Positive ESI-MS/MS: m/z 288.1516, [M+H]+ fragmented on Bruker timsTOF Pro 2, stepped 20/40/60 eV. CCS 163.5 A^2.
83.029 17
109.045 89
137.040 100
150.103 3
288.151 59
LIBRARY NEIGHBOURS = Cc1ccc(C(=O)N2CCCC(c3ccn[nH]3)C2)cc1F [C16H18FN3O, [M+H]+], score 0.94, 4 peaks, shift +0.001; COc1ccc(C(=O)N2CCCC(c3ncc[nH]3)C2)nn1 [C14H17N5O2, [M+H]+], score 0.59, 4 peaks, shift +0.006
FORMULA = C16H18FN3O
PRECURSOR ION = C16H19FN3O+
FRAGMENTS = 137.040 C8H6FO+; 109.045 C7H6F+
SMILES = Cc1ccc(F)cc1C(=O)N1CCCC(c2ccn[nH]2)C1
